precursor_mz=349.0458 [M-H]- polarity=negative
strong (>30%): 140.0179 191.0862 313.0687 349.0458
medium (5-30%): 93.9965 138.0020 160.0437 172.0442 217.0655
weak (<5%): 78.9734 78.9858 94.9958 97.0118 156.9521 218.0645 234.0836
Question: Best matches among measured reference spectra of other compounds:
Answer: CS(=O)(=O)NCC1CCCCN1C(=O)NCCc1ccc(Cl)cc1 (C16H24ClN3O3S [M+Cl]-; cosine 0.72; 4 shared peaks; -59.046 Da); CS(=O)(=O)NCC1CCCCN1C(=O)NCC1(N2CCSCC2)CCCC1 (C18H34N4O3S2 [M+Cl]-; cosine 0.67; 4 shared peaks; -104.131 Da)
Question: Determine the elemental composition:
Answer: C13H19ClN2O3S2
Question: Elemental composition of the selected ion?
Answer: C13H18ClN2O3S2-
Question: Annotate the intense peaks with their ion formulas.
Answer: 313.0687 C13H17N2O3S2-; 217.0655 C8H13N2O3S-; 191.0862 C7H15N2O2S-; 172.0442 C7H10NO2S-; 160.0437 C6H10NO2S-; 140.0179 C6H6NOS-; 138.0020 C6H4NOS-; 93.9965 CH4NO2S-
Question: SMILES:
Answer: CS(=O)(=O)NC1CCCC1CNC(=O)Cc1ccc(Cl)s1
Question: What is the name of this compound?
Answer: 2-(5-chlorothiophen-2-yl)-N-[(2-methanesulfonamidocyclopentyl)methyl]acetamide
Question: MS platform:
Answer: Bruker timsTOF Pro 2
Question: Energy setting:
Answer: 20/40/60 eV combined
Question: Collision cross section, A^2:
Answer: 179.1
